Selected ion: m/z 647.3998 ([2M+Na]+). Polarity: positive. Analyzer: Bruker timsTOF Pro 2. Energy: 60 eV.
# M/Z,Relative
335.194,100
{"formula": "C16H28N2O4", "precursor_ion": "C32H56N4NaO8+", "fragments": "335.194 C16H28N2NaO4+", "rdbe": "4"}
